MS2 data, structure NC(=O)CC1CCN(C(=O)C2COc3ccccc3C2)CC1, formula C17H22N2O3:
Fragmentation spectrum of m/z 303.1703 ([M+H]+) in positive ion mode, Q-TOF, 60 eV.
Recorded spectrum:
strong (>30%): 105.0702 82.0652 77.0386 79.0543
medium (5-30%): 103.0546 126.0919 133.0654 83.0492 115.0544
weak (<5%): 107.0495 81.0705 80.0494
Ion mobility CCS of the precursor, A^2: 170.1
